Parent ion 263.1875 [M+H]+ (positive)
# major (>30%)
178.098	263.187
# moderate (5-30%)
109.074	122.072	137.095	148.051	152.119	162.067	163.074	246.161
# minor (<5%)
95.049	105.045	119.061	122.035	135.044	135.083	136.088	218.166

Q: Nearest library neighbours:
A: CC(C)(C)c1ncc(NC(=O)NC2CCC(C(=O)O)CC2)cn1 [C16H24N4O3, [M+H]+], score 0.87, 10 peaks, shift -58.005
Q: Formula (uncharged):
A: C14H22N4O
Q: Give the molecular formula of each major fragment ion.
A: 246.161 C14H20N3O+, 163.074 C8H9N3O+, 148.051 C7H6N3O+
Q: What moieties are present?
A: amide, pyrimidine
Q: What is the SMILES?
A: CC(C)(C)c1nccc(NC2CCCC2C(N)=O)n1
Q: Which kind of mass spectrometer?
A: Bruker timsTOF Pro 2
Q: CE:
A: stepped 20/40/60 eV
Q: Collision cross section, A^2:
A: 166.8
